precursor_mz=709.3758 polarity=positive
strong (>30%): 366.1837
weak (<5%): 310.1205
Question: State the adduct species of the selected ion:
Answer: [2M+Na]+
Question: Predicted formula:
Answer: C16H29N3O3S
Question: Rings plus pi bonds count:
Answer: 4
Question: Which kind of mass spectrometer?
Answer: Bruker timsTOF Pro 2
Question: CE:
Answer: stepped 20/40/60 eV
Question: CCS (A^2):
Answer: 264.2
